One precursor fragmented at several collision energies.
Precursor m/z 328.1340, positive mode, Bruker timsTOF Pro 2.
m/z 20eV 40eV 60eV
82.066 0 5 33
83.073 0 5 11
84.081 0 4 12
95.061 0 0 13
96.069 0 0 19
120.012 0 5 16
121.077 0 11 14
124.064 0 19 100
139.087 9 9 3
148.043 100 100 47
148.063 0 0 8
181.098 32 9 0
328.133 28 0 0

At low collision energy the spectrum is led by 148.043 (C5H10NO2S+); at high energy, 124.064 (C6H8N2O+) takes over.
{"adduct": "[M+H]+", "fragments": "181.098 C9H13N2O2+; 148.043 C5H10NO2S+; 124.064 C6H8N2O+; 121.077 C7H9N2+; 120.012 C3H6NO2S+; 96.069 C5H8N2+; 95.061 C5H7N2+; 84.081 C5H10N+", "formula": "C14H21N3O4S", "smiles": "COc1ncc(C)cc1NC(=O)CC1CS(=O)(=O)CCN1C"}
